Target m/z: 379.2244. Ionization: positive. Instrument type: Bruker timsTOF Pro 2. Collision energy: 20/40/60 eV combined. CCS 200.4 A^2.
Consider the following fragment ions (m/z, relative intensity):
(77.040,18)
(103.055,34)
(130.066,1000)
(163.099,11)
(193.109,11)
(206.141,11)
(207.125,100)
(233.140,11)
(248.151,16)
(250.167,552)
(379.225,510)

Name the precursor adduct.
[M+H]+
Neutral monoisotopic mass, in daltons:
378.2168
Ion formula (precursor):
C21H27N6O+
Give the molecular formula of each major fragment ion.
250.167 C12H20N5O+; 207.125 C10H15N4O+; 130.066 C9H8N+
MolecularFormula:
C21H26N6O
What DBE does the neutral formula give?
12
Can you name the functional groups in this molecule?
tertiary amine; aniline nitrogen; benzene ring; indole; piperazine; morpholine; pyrimidine
Elucidated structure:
c1cc(CN2CCN(c3cc(N4CCOCC4)ncn3)CC2)c2cc[nH]c2c1
